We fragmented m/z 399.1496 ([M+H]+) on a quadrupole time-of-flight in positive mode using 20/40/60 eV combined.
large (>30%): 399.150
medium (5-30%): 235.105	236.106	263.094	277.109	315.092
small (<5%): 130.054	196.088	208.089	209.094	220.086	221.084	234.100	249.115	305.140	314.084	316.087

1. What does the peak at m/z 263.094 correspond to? C15H11N4O+
2. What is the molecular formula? C20H22N4O3S
3. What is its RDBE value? 12
4. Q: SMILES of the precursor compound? CC(C)CC(=O)Nc1ccc(Nc2ncnc3ccc(S(C)(=O)=O)cc23)cc1
